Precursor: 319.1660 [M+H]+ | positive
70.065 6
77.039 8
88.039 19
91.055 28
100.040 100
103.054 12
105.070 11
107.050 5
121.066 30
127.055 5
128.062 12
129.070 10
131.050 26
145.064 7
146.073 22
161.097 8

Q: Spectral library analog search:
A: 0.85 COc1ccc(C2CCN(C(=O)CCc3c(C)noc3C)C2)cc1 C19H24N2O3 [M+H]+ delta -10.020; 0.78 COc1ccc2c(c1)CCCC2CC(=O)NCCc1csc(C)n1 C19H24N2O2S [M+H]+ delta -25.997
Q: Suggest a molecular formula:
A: C17H22N2O4
Q: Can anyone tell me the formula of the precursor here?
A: C17H23N2O4+
Q: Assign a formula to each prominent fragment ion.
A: 146.073 C10H10O+; 131.050 C9H7O+; 128.062 C10H8+; 121.066 C8H9O+; 103.054 C8H7+; 100.040 C4H6NO2+; 91.055 C7H7+; 88.039 C3H6NO2+
Q: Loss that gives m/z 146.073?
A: C7H13N2O3
Q: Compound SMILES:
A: COc1ccc(C2CCCN2C(=O)CCN2CCOC2=O)cc1
Q: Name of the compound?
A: 3-{3-[2-(4-methoxyphenyl)pyrrolidin-1-yl]-3-oxopropyl}-1,3-oxazolidin-2-one
Q: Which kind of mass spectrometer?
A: Bruker timsTOF Pro 2
Q: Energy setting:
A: 60 eV
Q: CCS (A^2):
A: 174.9
